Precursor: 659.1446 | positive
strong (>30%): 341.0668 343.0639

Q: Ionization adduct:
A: [2M+Na]+
Q: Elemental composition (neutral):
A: C16H15ClN2O3
Q: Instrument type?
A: Bruker timsTOF Pro 2
Q: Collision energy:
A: 20/40/60 eV combined
Q: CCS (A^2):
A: 244.7
